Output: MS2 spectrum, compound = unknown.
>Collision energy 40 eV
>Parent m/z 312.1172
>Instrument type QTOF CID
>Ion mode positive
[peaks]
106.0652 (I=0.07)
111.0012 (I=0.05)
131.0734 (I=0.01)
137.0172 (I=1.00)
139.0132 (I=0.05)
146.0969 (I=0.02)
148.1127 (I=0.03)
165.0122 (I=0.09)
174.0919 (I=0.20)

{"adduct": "[M+H]+", "formula": "C17H17N3OS", "smiles": "CC1CCc2ccccc2N1C(=O)Cc1cn2ccsc2n1"}
